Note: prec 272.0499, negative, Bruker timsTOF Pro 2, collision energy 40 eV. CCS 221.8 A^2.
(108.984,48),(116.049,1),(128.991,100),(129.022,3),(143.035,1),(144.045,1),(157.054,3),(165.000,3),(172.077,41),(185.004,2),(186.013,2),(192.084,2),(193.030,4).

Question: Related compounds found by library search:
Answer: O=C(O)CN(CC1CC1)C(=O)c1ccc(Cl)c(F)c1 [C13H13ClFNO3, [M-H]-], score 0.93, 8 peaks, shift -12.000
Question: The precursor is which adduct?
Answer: [M-H]-
Question: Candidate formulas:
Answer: C12H13ClFNO3 (+1.4 ppm), C8H12ClN7S (+3.1 ppm), C10H9F6NO (-6.1 ppm), C18H8FNO (-6.6 ppm), C9H11N3O7 (-9.2 ppm); 33 CHNOPSFCl formulas within 10 ppm
Question: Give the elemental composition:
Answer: C12H13ClFNO3
Question: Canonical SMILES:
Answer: CCC(C(=O)O)N(C)C(=O)c1ccc(Cl)c(F)c1
